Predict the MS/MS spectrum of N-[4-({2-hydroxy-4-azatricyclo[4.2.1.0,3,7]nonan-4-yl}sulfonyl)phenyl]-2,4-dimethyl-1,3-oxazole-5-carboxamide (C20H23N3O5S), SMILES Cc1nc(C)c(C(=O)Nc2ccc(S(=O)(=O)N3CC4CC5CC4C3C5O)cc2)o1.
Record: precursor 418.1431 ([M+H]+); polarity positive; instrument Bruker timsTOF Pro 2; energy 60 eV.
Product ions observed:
68.050 (36, C4H6N+), 80.050 (26, C5H6N+), 81.071 (17, C6H9+), 91.055 (34, C7H7+), 93.034 (27, C6H5O+), 96.045 (95, C5H6NO+), 110.097 (37, C7H12N+), 116.050 (17), 117.058 (32), 118.065 (56, C8H8N+), 124.040 (79, C6H6NO2+), 138.092 (58, C8H12NO+), 140.108 (21, C8H14NO+), 146.060 (50), 174.056 (23), 215.082 (100, C12H11N2O2+)
